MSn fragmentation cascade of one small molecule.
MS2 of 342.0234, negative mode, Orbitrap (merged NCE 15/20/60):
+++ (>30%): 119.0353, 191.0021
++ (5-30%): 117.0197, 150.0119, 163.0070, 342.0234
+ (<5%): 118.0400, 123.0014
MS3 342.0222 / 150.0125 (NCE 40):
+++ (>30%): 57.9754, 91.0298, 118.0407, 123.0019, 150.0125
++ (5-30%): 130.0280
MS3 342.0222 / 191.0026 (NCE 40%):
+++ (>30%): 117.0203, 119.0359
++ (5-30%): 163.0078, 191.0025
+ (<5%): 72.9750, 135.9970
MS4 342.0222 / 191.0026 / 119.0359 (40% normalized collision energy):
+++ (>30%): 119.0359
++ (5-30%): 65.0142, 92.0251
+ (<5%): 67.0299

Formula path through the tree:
C13H8N7OS2-, minus C7H4N4OS gives C6H4N3S-
C13H8N7OS2-, minus C6H5N3S gives C7H3N4OS-, minus C2OS gives C5H3N4-
In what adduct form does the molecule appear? [M-H]-. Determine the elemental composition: C13H9N7OS2. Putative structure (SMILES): O=C(CSc1ncnc2nc[nH]c12)Nc1cccc2nsnc12.
